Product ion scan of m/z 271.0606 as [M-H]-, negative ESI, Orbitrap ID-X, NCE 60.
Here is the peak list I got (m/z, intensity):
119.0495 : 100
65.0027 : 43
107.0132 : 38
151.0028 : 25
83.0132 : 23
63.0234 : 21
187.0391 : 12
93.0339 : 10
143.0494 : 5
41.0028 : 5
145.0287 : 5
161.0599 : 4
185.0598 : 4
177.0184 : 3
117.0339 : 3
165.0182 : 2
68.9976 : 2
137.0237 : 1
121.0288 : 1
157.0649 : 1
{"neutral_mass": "272.0685", "precursor_ion": "C15H11O5-", "fragments": "151.0028 C7H3O4-, 145.0287 C9H5O2-, 119.0495 C8H7O-, 107.0132 C6H3O2-, 93.0339 C6H5O-, 63.0234 C5H3-", "formula": "C15H12O5", "rdbe": "10", "class": "Linear 1,3-diarylpropanoids", "np_class": "Shikimates and Phenylpropanoids / Flavonoids / Chalcones", "groups": "ketone; phenol; benzene ring", "smiles": "O=C(C=Cc1ccc(O)cc1)c1c(O)cc(O)cc1O", "name": "naringenin chalcone", "reported_from": "Streptomyces venezuelae, Salvia xalapensis, Salvia leucantha, Populus tristis and 9 more"}
